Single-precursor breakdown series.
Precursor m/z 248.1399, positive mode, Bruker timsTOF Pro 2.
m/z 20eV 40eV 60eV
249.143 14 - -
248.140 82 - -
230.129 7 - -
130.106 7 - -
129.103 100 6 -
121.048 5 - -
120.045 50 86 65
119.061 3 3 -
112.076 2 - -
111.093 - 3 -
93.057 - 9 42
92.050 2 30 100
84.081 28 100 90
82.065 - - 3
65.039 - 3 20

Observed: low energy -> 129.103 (C6H13N2O+) base peak; high energy -> 92.050 (C6H6N+) base peak.
- Which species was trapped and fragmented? [M+H]+
- Major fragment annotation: 129.103 C6H13N2O+; 120.045 C7H6NO+; 93.057 C6H7N+; 92.050 C6H6N+; 84.081 C5H10N+; 65.039 C5H5+
- Elemental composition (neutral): C13H17N3O2
- Write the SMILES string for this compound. O=C(Cc1cccnc1)NC1CCCCNC1=O
